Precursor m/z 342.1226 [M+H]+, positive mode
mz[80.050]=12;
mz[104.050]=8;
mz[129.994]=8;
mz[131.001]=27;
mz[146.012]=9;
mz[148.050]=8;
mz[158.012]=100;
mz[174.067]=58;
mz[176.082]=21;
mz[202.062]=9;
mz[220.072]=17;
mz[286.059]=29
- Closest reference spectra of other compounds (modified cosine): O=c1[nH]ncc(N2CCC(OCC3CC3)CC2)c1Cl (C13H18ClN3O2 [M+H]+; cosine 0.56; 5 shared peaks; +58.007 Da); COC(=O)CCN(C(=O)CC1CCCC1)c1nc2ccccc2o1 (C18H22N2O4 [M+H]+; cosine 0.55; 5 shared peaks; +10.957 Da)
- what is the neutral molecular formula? C15H20ClN3O4
- Inferred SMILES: C1N(c2cn[nH]c(=O)c2Cl)CC2COCC12C(=O)OC(C)(C)C
- Instrument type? Bruker timsTOF Pro 2
- CE: 60 eV
- CCS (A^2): 180.7
